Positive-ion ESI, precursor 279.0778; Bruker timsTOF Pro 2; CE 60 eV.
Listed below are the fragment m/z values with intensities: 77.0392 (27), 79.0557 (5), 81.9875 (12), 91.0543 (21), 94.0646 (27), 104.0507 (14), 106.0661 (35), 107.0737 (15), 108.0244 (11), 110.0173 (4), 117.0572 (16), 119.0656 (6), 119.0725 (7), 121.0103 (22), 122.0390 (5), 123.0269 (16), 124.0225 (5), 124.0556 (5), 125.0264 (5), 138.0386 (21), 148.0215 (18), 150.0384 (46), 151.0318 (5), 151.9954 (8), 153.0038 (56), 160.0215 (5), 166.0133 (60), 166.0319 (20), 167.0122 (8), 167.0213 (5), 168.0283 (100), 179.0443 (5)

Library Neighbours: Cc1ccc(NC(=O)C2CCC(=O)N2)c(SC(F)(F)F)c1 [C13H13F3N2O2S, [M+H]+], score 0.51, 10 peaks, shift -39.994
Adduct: [M+H]+
Formula: C11H13F3N2OS
Precursor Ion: C11H14F3N2OS+
Fragments: 168.0283 C8H7FNS+, 121.0103 C7H5S+, 91.0543 C7H7+
Smiles: Cc1ccc(NC(=O)CNC)c(SC(F)(F)F)c1
